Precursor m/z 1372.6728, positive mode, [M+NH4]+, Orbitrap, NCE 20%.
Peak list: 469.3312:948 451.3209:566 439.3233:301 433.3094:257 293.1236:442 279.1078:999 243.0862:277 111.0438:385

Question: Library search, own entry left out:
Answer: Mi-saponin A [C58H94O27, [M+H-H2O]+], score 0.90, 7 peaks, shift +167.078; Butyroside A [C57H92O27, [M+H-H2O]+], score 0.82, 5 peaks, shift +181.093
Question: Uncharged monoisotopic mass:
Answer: 1354.6405
Question: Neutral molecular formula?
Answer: C63H102O31
Question: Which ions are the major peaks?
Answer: 293.1236 C12H21O8+, 279.1078 C11H19O8+, 243.0862 C11H15O6+, 111.0438 C6H7O2+
Question: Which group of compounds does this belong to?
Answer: Prenol lipids / Terpene glycosides
Question: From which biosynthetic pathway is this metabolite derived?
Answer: Terpenoids > Triterpenoids > Oleanane triterpenoids
Question: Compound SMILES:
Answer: CC1OC(OC2C(O)COC(OC3C(C)OC(OC4C(OC(=O)C56CCC(C)(C)CC5C5=CCC7C8(C)CC(O)C(OC9OC(CO)C(O)C(O)C9O)C(C)(CO)C8C(O)CC7(C)C5(C)CC6)OCC(O)C4O)C(O)C3OC3OCC(O)(CO)C3O)C2O)C(O)C(O)C1O
Question: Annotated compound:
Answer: Mi-saponin B
Question: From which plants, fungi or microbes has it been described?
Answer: Madhuca longifolia
